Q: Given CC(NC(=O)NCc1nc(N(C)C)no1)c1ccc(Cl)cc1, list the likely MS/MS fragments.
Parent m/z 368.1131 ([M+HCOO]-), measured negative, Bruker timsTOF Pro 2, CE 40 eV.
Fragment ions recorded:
Peak m/z | 71.0246 | 97.0038 | 111.0007 | 141.0769 | 144.0472 | 152.0279 | 164.9991 | 180.0222 | 209.0440 | 209.0500 | 322.1089
abundance | 29 | 25 | 48 | 7 | 6 | 6 | 49 | 100 | 7 | 16 | 5
annotation | C2H3N2O- | - | C6H4Cl- | C5H9N4O- | C9H6NO- | C8H7ClN- | - | C9H7ClNO- | - | C10H10ClN2O- | C14H17ClN5O2-
Collision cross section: 190.7
